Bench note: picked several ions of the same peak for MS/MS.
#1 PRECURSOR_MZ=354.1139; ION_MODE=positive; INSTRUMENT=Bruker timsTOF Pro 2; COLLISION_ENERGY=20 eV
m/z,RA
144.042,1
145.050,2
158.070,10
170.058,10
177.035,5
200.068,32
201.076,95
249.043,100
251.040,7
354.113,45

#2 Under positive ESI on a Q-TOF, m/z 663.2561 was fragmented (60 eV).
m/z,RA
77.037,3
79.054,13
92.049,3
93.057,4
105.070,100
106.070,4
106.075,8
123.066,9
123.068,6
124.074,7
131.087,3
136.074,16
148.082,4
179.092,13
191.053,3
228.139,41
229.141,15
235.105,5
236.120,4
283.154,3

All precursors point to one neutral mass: 331.1247 from 354.1139 as [M+Na]+; 331.1244 from 663.2561 as [2M+H]+.
Molecular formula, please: C18H21NO3S. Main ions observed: from the [M+Na]+ precursor, 249.043 C10H12NNaO3S+, 201.076 C10H12NNaO2+, 200.068 C10H11NNaO2+, 177.035 C8H10NaOS+, 170.058 C9H9NNaO+. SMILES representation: COc1ccccc1NC(=O)C(C)S(=O)Cc1cccc(C)c1.
